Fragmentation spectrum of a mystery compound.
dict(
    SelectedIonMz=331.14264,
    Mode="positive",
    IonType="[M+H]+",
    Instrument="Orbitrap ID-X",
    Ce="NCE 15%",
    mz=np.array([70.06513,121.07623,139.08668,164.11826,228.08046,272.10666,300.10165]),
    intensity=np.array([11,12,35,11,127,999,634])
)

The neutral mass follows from [M+H]+ as 331.14264 - 1.0073 = 330.1354 Da.
Formula: C13H22N4O4S, -2.5 ppm, RDBE 5 (one of 30 candidates at 5 ppm).
Assigned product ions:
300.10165 C12H18N3O4S+, loss of methylamine (CH5N)
272.10666 C11H18N3O3S+, loss of C2H5NO
228.08046 C9H14N3O2S+, loss of C4H9NO2
The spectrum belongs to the C13H22N4O4S compound CCOCCNS(=O)(=O)c1cccc(N(C)CC(=O)NC)n1.
